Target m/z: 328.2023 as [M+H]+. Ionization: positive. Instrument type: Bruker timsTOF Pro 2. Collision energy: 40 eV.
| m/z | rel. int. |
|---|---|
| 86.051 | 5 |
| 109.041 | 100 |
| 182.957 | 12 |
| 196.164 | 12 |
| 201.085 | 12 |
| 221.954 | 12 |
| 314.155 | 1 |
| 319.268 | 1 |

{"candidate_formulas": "C19H25N3O2 (+1.1 ppm), C16H26FN3O3 (-2.4 ppm), C11H29N5O4S (+3.1 ppm), C17H30NO3P (-4.0 ppm); 27 CHNOPSFCl formulas within 10 ppm", "formula": "C19H25N3O2", "precursor_ion": "C19H26N3O2+", "fragments": "109.041 C5H5N2O+", "smiles": "Cc1cccc2c1OCCC2NC(=O)c1cc(C)n(C(C)(C)C)n1"}
